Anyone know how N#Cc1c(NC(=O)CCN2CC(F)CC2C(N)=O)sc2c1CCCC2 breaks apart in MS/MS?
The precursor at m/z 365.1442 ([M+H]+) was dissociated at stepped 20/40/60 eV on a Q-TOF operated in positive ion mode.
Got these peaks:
68.0499(2) 80.0501(14) 88.0560(98) 100.0561(3) 117.0830(4) 122.0606(10) 145.0780(100) 150.0375(3) 177.0490(5) 179.0644(3) 203.0649(7) 205.0440(2) 233.0759(3) 241.0443(2) 283.0915(25) 300.1174(6) 320.1234(67) 365.1455(94)
